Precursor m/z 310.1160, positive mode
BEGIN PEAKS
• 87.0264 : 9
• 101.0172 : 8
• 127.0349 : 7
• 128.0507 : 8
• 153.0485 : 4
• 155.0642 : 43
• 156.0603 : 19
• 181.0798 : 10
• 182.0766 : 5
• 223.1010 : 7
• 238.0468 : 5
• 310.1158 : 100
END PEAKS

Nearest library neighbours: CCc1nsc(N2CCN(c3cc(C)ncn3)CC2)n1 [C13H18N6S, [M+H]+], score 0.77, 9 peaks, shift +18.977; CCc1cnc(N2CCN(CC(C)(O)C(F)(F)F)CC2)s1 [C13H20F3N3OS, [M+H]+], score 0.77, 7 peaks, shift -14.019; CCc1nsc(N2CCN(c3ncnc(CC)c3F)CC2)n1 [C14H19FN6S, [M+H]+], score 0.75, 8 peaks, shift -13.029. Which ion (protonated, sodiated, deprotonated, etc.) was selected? [M+H]+. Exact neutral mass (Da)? 309.1082. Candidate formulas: C7H16ClF4N7 (-1.5 ppm), C13H19N5S2 (+1.7 ppm), C10H12FN9O2 (-3.5 ppm), C13H19F3NO2P (-5.9 ppm), C14H19ClF3NO (-6.5 ppm); 40 CHNOPSFCl formulas within 10 ppm. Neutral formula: C13H19N5S2. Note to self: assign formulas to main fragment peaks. 181.0798 C9H13N2S+; 156.0603 C6H10N3S+; 155.0642 C7H11N2S+; 153.0485 C7H9N2S+; 101.0172 C3H5N2S+. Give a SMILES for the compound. CCc1nsc(N2CCN(c3nc(C)c(C)s3)CC2)n1. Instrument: Bruker timsTOF Pro 2. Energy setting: 20/40/60 eV combined. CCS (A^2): 175.8.
